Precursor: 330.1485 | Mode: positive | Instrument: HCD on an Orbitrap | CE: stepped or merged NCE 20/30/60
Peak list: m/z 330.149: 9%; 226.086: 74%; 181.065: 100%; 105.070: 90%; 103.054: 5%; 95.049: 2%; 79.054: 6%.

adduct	[M+H]+
formula	C22H19NO2
smiles	CC(NC(=O)C1c2ccccc2Oc2ccccc21)c1ccccc1
